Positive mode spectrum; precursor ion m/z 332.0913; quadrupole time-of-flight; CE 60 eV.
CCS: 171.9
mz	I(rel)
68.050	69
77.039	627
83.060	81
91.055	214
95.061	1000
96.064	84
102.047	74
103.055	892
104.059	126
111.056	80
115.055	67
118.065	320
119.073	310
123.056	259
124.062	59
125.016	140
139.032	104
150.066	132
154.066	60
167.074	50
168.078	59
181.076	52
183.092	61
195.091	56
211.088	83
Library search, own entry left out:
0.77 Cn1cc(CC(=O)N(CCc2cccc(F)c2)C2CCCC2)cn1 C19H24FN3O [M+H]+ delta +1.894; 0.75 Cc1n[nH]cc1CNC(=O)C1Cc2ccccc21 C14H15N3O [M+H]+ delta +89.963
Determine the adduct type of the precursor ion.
[M+H]+
What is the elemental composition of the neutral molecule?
C15H14ClN5O2
Interpreted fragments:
139.032 C8H8Cl+, 125.016 C7H6Cl+, 119.073 C8H9N+, 118.065 C8H8N+, 103.055 C8H7+, 102.047 C8H6+, 91.055 C7H7+, 77.039 C6H5+
What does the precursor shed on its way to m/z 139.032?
C7H7N5O2
What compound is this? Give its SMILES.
c1ccc(Cl)c(CCNC(=O)c2nnn3cc(C)[nH]c(=O)c23)c1
Proper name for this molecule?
N-[2-(2-chlorophenyl)ethyl]-6-methyl-4-oxo-4H,5H-[1,2,3]triazolo[1,5-a]pyrazine-3-carboxamide
